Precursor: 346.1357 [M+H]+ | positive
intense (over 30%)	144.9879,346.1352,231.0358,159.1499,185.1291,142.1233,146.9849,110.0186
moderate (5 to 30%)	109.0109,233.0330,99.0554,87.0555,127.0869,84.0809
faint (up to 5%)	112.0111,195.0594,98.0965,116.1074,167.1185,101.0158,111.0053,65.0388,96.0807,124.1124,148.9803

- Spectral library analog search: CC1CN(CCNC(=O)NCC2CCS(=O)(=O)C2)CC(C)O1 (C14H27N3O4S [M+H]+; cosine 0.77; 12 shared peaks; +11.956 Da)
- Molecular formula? C15H24ClN3O2S
- Which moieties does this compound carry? tertiary amine, urea, morpholine, thiophene, aryl chloride
- Give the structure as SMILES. CC1CN(CCNC(=O)NCCc2ccc(Cl)s2)CC(C)O1
- Instrument: Bruker timsTOF Pro 2
- Which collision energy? stepped 20/40/60 eV
- CCS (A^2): 175.1
